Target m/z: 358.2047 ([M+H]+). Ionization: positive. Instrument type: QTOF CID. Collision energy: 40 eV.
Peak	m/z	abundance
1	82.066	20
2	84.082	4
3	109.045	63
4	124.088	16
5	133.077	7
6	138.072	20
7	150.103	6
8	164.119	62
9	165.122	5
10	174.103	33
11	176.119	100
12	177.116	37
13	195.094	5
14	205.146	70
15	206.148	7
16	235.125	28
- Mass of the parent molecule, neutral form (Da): 357.1965
- Formulas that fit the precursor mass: C21H28ClN3 (+0.7 ppm), C11H26ClF2N9 (+1.8 ppm), C19H24FN5O (+2.6 ppm), C16H34ClFNO2P (-7.1 ppm); 37 CHNOPSFCl formulas within 10 ppm
- So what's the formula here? C19H24FN5O
- Elemental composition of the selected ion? C19H25FN5O+
- What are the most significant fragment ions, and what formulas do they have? 235.125 C13H16FN2O+; 195.094 C10H12FN2O+; 138.072 C8H9FN+; 109.045 C7H6F+; 84.082 C5H10N+; 82.066 C5H8N+
- Output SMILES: c1(N(C)C)ccc(C2CCCN2CC(=O)NCc2ccccc2F)nn1
- Name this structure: 2-{2-[6-(dimethylamino)pyridazin-3-yl]pyrrolidin-1-yl}-N-[(2-fluorophenyl)methyl]acetamide
